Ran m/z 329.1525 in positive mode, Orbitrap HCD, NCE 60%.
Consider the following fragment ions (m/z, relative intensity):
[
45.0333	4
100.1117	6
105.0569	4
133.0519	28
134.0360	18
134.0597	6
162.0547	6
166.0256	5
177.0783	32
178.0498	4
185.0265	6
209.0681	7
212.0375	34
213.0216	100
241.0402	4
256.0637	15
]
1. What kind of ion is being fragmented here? [M+H]+
2. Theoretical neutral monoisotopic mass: 328.1457
3. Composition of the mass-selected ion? C15H25N2O4S+
4. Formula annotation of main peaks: 213.0216 C9H9O4S+; 212.0375 C9H10NO3S+; 177.0783 C10H11NO2+; 134.0360 C8H6O2+; 133.0519 C8H7NO+
5. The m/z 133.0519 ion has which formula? C8H7NO+
6. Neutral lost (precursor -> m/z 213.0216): C6H16N2
7. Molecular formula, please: C15H24N2O4S
8. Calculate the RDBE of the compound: 5
9. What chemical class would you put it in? Benzene and substituted derivatives / Benzenesulfonyl compounds
10. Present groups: amide, sulfone, methoxy, tertiary amine, benzene ring
11. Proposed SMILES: CCN(CC)CCNC(=O)c1cc(S(C)(=O)=O)ccc1OC
12. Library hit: tiapride
